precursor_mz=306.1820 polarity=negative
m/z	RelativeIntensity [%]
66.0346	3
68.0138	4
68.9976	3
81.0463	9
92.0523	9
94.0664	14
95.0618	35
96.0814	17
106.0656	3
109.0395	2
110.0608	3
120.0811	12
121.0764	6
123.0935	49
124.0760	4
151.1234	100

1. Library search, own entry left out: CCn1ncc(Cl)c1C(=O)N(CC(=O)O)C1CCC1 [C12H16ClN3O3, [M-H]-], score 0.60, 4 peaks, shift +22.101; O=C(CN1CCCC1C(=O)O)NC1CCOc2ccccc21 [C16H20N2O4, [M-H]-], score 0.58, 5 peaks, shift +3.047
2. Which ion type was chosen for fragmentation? [M-H]-
3. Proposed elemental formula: C16H25N3O3
4. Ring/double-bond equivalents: 6
5. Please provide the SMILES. CC(=O)N1CCC(NC(=O)c2conc2C(C)C)C(C)(C)C1
6. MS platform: Bruker timsTOF Pro 2
7. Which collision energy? 60 eV
8. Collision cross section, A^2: 176.9
